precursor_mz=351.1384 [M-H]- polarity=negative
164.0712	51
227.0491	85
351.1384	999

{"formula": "C17H24N2O4S", "fragments": "227.0491 C9H11N2O3S-", "rdbe": "7", "groups": "amide; sulfonamide; benzene ring", "smiles": "CN(C)C(=O)c1ccc(S(=O)(=O)NC(=O)C2C(C)(C)C2(C)C)cc1", "instrument": "Orbitrap ID-X", "collision_energy": "NCE 20%"}
